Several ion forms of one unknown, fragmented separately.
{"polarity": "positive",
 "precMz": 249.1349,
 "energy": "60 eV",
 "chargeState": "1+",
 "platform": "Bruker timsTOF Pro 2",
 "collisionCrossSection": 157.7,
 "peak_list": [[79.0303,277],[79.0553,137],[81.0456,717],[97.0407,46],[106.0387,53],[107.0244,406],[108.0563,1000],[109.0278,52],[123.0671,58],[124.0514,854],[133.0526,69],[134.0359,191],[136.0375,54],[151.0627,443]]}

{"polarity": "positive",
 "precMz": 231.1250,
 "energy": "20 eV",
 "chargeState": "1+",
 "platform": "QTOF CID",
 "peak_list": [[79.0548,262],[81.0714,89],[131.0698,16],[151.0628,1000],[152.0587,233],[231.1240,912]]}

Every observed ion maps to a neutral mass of 248.1276 from 249.1349 as [M+H]+, 248.1283 from 231.1250 as [M+H-H2O]+.
- What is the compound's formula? C12H16N4O2
- Exercise: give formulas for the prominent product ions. from the [M+H]+ precursor, 151.0627 C6H7N4O+; 134.0359 C6H4N3O+; 133.0526 C6H5N4+; 123.0671 C5H7N4+; 79.0553 C6H7+
- What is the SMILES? Cn1ncc2c(=O)n(CC3(O)CCCC3)cnc21
